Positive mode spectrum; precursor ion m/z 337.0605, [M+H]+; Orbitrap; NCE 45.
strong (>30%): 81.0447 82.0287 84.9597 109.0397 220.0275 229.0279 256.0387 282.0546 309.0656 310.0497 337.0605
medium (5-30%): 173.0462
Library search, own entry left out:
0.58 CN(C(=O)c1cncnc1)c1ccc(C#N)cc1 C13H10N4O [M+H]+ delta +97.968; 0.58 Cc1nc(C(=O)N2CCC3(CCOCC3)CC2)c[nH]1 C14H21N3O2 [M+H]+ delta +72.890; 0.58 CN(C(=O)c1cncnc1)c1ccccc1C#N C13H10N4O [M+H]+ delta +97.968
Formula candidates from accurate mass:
C13H18ClFN2OS2 (-0.3 ppm), C21H8N2O3 (-0.8 ppm), C16H9ClN6O (+1.7 ppm), C9H16F3N2O4PS (+3.5 ppm), C21H11ClF2 (+4.4 ppm); 59 CHNOPSFCl formulas within 5 ppm
Formula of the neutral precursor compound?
C16H9ClN6O
Can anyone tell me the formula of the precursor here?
C16H10ClN6O+
Main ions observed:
309.0656 C15H10ClN6+
What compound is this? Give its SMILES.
c1cccc(-n2ncc3c2ncn2nc(-c4ccco4)nc32)c1Cl
